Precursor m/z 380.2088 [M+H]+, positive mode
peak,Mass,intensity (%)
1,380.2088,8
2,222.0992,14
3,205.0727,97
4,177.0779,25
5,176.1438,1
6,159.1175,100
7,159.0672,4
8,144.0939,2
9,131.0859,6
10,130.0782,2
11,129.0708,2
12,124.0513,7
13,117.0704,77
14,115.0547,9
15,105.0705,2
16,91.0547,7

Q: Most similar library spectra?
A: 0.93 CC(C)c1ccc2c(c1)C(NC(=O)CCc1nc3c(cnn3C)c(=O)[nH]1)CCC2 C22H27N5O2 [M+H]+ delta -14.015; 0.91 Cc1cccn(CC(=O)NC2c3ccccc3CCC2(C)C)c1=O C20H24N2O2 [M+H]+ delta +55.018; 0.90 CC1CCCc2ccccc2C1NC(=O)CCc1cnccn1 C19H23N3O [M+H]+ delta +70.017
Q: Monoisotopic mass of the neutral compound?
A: 379.2008
Q: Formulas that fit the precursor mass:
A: C15H30ClF4N3O (+0.4 ppm), C21H25N5O2 (+1.8 ppm), C10H28ClF2N9O2 (-1.9 ppm), C19H30N3O3P (-2.5 ppm); 42 CHNOPSFCl formulas within 10 ppm
Q: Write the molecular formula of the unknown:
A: C21H25N5O2
Q: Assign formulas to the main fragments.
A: 222.0992 C9H12N5O2+; 205.0727 C9H9N4O2+; 177.0779 C8H9N4O+; 159.1175 C12H15+; 131.0859 C10H11+; 117.0704 C9H9+; 115.0547 C9H7+; 91.0547 C7H7+
Q: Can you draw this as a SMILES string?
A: Cn1ncc2c(=O)[nH]c(CCC(=O)NC3CCC(C)(C)c4ccccc43)nc21
Q: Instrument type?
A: Bruker timsTOF Pro 2
Q: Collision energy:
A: 20/40/60 eV combined
Q: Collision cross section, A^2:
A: 200.6
